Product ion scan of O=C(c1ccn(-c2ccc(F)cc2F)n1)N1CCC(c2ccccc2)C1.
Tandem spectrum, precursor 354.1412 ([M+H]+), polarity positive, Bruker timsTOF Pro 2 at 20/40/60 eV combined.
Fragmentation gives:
125.021 : 2
132.025 : 4
152.032 : 17
159.036 : 9
178.035 : 6
179.042 : 5
207.038 : 100
354.142 : 60
Collision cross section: 185.7
